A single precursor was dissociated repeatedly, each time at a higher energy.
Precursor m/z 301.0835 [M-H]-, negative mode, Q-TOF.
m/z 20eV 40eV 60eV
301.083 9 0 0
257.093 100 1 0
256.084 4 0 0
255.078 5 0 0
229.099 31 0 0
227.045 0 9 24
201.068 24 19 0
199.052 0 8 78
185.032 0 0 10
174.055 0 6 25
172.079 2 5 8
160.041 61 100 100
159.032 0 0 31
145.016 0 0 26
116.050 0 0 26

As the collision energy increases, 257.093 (C14H13N2O3-) gives way to 160.041 (C9H6NO2-) as the dominant ion.
{"fragments": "257.093 C14H13N2O3-; 229.099 C13H13N2O2-; 201.068 C11H9N2O2-; 199.052 C11H7N2O2-; 160.041 C9H6NO2-; 116.050 C8H6N-", "formula": "C15H14N2O5", "smiles": "CN1C(=O)c2ccc(C(=O)N3CCCC3C(=O)O)cc2C1=O"}
